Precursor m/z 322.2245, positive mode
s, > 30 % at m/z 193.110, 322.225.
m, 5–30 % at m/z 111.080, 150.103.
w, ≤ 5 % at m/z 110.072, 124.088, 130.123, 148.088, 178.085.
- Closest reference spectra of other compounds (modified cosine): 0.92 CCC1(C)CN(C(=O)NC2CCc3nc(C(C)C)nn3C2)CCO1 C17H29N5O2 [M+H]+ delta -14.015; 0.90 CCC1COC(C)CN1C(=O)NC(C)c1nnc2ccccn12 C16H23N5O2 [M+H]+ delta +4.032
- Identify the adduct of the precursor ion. [M+H]+
- Composition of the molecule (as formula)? C16H27N5O2
- What's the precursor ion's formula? C16H28N5O2+
- MS2 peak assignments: 193.110 C9H13N4O+; 150.103 C8H12N3+; 111.080 C7H11O+
- Structure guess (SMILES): CCc1nc2n(n1)CC(NC(=O)N1CCOC(C)(CC)C1)CC2
- Identity: 2-ethyl-N-{2-ethyl-5H,6H,7H,8H-[1,2,4]triazolo[1,5-a]pyridin-6-yl}-2-methylmorpholine-4-carboxamide
- Instrument: Bruker timsTOF Pro 2
- Which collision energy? 20/40/60 eV combined
- Collision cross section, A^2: 182.1
